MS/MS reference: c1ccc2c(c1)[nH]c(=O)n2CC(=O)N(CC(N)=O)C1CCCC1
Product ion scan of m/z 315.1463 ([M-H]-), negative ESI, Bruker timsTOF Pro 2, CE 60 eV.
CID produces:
{"mz": [117.0466,132.0336,133.0410,145.0414,147.0576,166.0907], "intensity": [73,23,53,100,4,3]}
